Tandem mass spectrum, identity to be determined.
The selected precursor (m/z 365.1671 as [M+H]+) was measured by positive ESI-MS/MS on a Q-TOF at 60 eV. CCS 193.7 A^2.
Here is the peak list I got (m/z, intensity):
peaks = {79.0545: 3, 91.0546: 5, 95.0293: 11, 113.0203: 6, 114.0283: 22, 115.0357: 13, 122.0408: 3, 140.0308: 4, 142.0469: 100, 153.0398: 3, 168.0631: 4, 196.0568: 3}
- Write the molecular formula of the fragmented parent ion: C19H23F2N2O3+
- Main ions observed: 142.0469 C7H6F2N+, 115.0357 C6H5F2+, 114.0283 C6H4F2+, 113.0203 C6H3F2+, 95.0293 C6H4F+
- Composition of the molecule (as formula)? C19H22F2N2O3
- Best-matching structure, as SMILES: O=C(C1CC(=O)N(c2cc(F)cc(F)c2)C1)N1CC(C2CCOCC2)C1
